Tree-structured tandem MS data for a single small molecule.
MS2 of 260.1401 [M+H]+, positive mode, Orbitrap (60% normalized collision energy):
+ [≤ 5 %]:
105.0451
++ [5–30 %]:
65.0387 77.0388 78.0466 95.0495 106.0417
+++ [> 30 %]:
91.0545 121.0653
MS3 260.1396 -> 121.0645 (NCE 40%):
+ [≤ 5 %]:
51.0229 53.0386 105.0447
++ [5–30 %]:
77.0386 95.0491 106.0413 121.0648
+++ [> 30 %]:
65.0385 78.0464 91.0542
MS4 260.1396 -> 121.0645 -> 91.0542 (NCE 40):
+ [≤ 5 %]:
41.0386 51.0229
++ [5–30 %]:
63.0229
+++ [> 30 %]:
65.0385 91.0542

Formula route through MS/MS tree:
C14H18N3O2+ -(C6H9N3O)-> C8H9O+ -(CH2O)-> C7H7+
formula	C14H17N3O2
smiles	COc1cccc(CN(C)C(=O)c2[nH]ncc2C)c1
